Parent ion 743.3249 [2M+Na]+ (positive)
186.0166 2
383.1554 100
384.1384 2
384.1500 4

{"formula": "C17H23F3N2O3", "smiles": "COc1ccc(CNC(=O)NC2CCCC(OCC(F)(F)F)C2)cc1", "instrument": "Bruker timsTOF Pro 2", "collision_energy": "60 eV", "ccs": "254.9"}
